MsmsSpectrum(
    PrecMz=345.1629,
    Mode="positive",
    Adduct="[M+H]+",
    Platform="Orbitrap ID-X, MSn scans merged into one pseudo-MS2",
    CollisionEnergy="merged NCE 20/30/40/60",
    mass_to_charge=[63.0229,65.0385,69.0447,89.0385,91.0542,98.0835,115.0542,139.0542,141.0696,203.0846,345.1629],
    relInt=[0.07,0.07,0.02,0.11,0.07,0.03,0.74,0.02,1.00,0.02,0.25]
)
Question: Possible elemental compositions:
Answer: C19H24N2O2S (-0.7 ppm), C19H21F5 (-2.1 ppm), C13H30Cl2N4S (-3.5 ppm), C16H25FN2O3S (-4.0 ppm), C11H23ClF2N6O2 (+5.0 ppm); 30 CHNOPSFCl formulas within 5 ppm
Question: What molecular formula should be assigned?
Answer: C19H24N2O2S
Question: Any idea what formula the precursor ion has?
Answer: C19H25N2O2S+
Question: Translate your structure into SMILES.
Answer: O=S(=O)(C1CC1)N1CCCN(Cc2cccc3ccccc23)CC1
